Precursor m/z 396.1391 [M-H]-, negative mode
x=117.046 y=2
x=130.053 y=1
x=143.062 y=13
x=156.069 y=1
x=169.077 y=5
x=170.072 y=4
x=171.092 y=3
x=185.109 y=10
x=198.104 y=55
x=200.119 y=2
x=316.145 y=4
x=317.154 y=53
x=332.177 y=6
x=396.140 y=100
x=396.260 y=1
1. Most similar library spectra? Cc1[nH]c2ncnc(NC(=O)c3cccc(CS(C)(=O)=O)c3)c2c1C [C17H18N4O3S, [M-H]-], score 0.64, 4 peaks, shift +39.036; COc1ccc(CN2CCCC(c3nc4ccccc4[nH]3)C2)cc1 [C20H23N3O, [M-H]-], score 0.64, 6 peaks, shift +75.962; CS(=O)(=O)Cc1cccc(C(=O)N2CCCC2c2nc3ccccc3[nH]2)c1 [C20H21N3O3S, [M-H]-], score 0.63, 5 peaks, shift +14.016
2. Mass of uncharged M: 397.1460
3. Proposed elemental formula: C21H23N3O3S
4. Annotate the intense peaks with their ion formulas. 317.154 C20H19N3O-, 198.104 C12H12N3-, 143.062 C9H7N2-
5. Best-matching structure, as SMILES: CS(=O)(=O)Cc1cccc(C(=O)N2CCCC(c3nc4ccccc4[nH]3)C2)c1
6. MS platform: Bruker timsTOF Pro 2
7. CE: 20/40/60 eV combined
8. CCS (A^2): 189.5
